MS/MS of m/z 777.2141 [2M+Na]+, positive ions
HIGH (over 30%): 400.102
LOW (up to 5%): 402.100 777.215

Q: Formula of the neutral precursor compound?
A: C19H23NO3S2
Q: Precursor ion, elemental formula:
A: C38H46N2NaO6S4+
Q: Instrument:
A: Bruker timsTOF Pro 2
Q: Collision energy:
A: 20 eV
Q: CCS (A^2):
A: 281.7
